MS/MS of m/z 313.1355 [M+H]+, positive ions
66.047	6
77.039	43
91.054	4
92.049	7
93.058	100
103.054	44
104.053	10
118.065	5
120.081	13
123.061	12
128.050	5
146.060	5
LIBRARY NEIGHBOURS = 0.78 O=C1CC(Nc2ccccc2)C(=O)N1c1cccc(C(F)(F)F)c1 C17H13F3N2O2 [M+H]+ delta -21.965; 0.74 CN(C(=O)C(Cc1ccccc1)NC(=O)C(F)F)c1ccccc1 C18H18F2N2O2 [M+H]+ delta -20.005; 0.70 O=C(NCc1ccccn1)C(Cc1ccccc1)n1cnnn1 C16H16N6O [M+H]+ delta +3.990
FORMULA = C18H17FN2O2
PRECURSOR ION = C18H18FN2O2+
FRAGMENTS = 123.061 C8H8F+, 120.081 C8H10N+, 103.054 C8H7+, 93.058 C6H7N+, 77.039 C6H5+
SMILES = O=C1CC(Nc2ccccc2)C(=O)N1CCc1ccccc1F
INSTRUMENT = Bruker timsTOF Pro 2
COLLISION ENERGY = 60 eV
CCS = 165.4
